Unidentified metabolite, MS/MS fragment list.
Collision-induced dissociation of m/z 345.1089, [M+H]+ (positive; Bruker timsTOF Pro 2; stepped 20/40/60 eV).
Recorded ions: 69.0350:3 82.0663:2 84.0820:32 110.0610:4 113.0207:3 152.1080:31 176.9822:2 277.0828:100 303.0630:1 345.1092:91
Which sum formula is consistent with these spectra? C15H18F2N2O3S
Report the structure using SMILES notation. O=C(C1CC1)N1CCC(NS(=O)(=O)c2cccc(F)c2F)CC1
